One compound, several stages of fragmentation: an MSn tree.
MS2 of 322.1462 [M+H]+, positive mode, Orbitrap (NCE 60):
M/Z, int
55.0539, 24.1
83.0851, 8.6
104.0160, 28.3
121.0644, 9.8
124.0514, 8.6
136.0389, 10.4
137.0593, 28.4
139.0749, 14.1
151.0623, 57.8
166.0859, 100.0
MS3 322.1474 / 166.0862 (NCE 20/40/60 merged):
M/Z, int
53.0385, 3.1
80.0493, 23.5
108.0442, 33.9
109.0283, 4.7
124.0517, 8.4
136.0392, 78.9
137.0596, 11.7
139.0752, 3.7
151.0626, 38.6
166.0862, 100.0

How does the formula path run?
C17H24NO3S+, minus C8H12OS gives C9H12NO2+
Suggest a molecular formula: C17H23NO3S. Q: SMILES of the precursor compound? COc1ccc(OC)c(C2SCC(=O)N2C2CCCCC2)c1. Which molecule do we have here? 3-cyclohexyl-2-(2,5-dimethoxyphenyl)-1,3-thiazolidin-4-one.
